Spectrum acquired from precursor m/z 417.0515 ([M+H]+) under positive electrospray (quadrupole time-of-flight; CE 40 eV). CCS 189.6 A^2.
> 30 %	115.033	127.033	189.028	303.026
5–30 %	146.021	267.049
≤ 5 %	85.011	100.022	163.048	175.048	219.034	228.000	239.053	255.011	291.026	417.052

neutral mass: 416.0434
precursor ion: C15H13ClF3N6OS+
formula: C15H12ClF3N6OS
rdbe: 11
smiles: Nc1nc(CCNc2cnn(-c3ccc(C(F)(F)F)cn3)c(=O)c2Cl)cs1
